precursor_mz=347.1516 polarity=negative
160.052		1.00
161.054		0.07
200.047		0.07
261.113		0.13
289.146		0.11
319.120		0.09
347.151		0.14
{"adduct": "[M-H]-", "candidate_formulas": "C20H20N4O2 (+0.7 ppm), C10H18F2N10O2 (+1.9 ppm), C9H23ClF2N8O2 (-3.4 ppm), C10H23F3N6O2S (+9.6 ppm); 62 CHNOPSFCl formulas within 10 ppm", "formula": "C20H20N4O2", "fragments": "289.146 C18H17N4-, 261.113 C16H13N4-, 160.052 C8H6N3O-", "smiles": "O=C(COc1cccc(-n2cncn2)c1)NC1(c2ccccc2)CCC1", "instrument": "Bruker timsTOF Pro 2", "collision_energy": "20 eV", "ccs": "180.0"}
